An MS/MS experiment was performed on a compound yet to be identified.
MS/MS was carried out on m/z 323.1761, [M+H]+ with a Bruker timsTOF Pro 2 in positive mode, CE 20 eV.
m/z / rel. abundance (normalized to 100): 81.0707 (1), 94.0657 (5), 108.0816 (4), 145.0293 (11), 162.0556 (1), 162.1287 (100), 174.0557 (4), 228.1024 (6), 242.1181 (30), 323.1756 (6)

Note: [M+H]+ assumed; M = 323.1761 - 1.0073 = 322.1688 Da.
There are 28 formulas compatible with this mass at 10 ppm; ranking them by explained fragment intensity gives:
C13H22N8S 0.0 ppm, 100%
C15H25F3N2S -0.7 ppm, 100%
C20H22N2O2 +2.2 ppm, 100%
C15H23ClN6 +4.8 ppm, 100%
C11H24FN6O2P +1.8 ppm, 96%
The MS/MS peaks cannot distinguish C20H22N2O2 from C13H22N8S. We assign C20H22N2O2 (+2.2 ppm error, RDBE 11).
Fragment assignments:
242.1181 C15H16NO2+, loss of C5H7N
228.1024 C14H14NO2+, loss of C6H9N
162.1287 C11H16N+, loss of C9H7NO2
145.0293 C9H5O2+, loss of C11H18N2
94.0657 C6H8N+, loss of C14H15NO2
Here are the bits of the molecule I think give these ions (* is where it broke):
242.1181 *C1CCCCCN1C(=O)c1cc2ccccc2o1
228.1024 *CCCCCN(*)C(=O)c1cc2ccccc2o1
162.1287 *CCCCCC(*)c1cccn1C
145.0293 *C(=O)c1cc2ccccc2o1
Confirmed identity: 1-(1-benzofuran-2-carbonyl)-2-(1-methyl-1H-pyrrol-2-yl)azepane, C20H22N2O2, Cn1cccc1C1CCCCCN1C(=O)c1cc2ccccc2o1
